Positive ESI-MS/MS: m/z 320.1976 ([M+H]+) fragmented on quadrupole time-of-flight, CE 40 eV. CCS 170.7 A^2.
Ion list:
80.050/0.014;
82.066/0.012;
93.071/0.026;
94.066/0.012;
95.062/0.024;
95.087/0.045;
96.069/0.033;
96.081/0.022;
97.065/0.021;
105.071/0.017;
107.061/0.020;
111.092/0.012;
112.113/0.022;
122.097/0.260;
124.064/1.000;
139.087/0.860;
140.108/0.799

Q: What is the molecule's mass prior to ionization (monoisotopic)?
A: 319.1896
Q: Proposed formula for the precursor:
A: C17H26N3O3+
Q: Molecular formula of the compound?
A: C17H25N3O3
Q: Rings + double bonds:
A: 7
Q: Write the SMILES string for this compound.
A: COc1ncc(C)cc1NC(=O)CCC1CCN(C(C)=O)CC1
